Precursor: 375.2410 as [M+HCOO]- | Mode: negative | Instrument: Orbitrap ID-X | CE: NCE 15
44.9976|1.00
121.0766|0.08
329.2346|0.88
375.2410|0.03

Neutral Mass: 330.2420
Formula: C19H30N4O
Fragments: 329.2346 C19H29N4O-, 121.0766 C7H9N2-
Neutral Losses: CH2O2 (formic acid from the adduct) to 329.2346
Smiles: Cc1ccc(NC(=O)NCC2CCCN2C2CCCCC2)c(C)n1
